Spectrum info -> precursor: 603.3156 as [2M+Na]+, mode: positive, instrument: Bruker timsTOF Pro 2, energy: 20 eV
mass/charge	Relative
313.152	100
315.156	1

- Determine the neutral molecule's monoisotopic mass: 290.1630
- Candidate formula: C16H22N2O3
- Label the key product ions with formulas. 313.152 C16H22N2NaO3+
